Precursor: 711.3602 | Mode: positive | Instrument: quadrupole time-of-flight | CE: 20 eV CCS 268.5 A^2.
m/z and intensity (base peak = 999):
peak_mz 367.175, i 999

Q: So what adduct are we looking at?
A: [2M+Na]+
Q: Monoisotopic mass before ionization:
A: 344.1848
Q: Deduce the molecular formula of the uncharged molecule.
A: C18H24N4O3
